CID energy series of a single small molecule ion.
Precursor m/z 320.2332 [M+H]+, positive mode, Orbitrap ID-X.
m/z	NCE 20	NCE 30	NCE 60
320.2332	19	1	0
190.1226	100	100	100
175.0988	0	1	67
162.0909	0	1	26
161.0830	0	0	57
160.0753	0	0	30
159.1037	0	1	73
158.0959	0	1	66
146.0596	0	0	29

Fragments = 190.1226 C12H16NO+, 175.0988 C11H13NO+, 162.0909 C10H12NO+, 161.0830 C10H11NO+, 160.0753 C10H10NO+, 159.1037 C11H13N+, 158.0959 C11H12N+, 146.0596 C9H8NO+
Formula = C18H29N3O2
Smiles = COc1c(N)ccc2c1CCCC(N1CCN(CCO)CC1)C2
